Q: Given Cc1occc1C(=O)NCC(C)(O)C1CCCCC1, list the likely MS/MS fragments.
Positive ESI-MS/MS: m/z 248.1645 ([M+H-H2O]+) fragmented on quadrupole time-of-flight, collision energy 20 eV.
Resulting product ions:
109.029 | 100 <C6H5O2+>
248.165 | 25 <C15H22NO2+>
138.056 | 18 <C7H8NO2+>
126.056 | 17 <C6H8NO2+>
123.117 | 10 <C9H15+>
81.071 | 5 <C6H9+>
